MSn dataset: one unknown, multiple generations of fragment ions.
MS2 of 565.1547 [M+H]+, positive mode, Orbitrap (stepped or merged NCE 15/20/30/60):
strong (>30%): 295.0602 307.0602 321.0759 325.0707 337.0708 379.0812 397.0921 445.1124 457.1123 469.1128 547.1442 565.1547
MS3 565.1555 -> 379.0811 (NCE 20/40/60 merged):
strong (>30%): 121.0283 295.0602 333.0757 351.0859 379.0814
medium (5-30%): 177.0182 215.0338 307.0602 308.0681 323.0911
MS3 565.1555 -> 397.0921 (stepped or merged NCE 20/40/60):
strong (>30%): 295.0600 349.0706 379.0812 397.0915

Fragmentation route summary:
C26H29O14+ -(C5H14O7)-> C21H15O7+
C26H29O14+ -(C5H12O6)-> C21H17O8+
- Neutral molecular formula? C26H28O14
- What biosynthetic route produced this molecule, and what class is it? Shikimates and Phenylpropanoids / Flavonoids / Flavones
- Any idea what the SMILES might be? O=c1cc(-c2ccc(O)cc2)oc2c(C3OCC(O)C(O)C3O)c(O)c(C3OC(CO)C(O)C(O)C3O)c(O)c12
- Assigned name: Vicenin 3
